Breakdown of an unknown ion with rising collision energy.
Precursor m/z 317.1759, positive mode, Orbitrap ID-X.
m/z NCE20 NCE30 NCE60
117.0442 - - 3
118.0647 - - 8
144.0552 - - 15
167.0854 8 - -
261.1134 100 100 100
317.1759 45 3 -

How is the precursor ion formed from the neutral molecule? [M+H]+
Which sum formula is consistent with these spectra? C20H20N4
Which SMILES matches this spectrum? CCC(C)n1c(-c2ccc(C)cc2)nc2nc3ccccc3nc21
